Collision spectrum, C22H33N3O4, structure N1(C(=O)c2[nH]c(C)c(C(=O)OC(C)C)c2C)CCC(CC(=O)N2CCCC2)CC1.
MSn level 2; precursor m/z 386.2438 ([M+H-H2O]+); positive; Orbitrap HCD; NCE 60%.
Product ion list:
Mz 46.065 Int 100
Mz 163.086 Int 30 <C9H11N2O+>
Mz 121.065 Int 21 <C8H9O+>
Mz 109.076 Int 19 <C6H9N2+>
Mz 135.091 Int 18 <C8H11N2+>
Mz 151.086 Int 16 <C8H11N2O+>
Mz 163.112 Int 16 <C11H15O+>
Mz 177.102 Int 10 <C10H13N2O+>
Mz 93.070 Int 8 <C7H9+>
Mz 147.068 Int 7 <C9H9NO+>
Mz 150.079 Int 6 <C8H10N2O+>
Mz 110.060 Int 6 <C6H8NO+>
Mz 108.068 Int 6 <C6H8N2+>
Mz 91.054 Int 5 <C7H7+>
